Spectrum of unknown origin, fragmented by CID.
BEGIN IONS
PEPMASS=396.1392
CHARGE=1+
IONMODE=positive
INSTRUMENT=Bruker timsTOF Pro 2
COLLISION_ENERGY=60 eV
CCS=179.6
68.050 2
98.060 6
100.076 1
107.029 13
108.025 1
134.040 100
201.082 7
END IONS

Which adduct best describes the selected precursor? [M+H]+. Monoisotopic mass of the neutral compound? 395.1315. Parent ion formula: C18H23FN3O4S+. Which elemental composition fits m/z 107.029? C7H4F+. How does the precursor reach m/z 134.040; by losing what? C10H18N2O4S. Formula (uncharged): C18H22FN3O4S. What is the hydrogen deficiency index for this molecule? 9. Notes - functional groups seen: amide, methoxy, nitrile, sulfonamide, benzene ring, pyrrolidine, aryl fluoride. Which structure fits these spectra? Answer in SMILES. COC1CC(C(=O)N2CCCC2)N(S(=O)(=O)Cc2cc(C#N)ccc2F)C1.
